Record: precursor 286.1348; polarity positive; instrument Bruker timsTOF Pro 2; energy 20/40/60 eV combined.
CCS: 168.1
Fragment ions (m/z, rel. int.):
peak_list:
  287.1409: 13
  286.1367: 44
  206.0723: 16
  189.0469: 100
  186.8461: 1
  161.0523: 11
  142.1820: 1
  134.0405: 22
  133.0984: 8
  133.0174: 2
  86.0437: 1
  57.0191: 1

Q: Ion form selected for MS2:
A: [M+H-CH3OH]+
Q: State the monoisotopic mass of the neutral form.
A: 317.1540
Q: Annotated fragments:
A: 206.0723 C10H9FN3O+, 189.0469 C10H6FN2O+, 161.0523 C9H6FN2+
Q: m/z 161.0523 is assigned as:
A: C9H6FN2+
Q: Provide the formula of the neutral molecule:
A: C17H20FN3O2
Q: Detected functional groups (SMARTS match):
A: amide, methoxy, benzene ring, pyrazole, aryl fluoride
Q: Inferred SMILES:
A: COC1CCCCC1NC(=O)c1ccn(-c2cccc(F)c2)n1
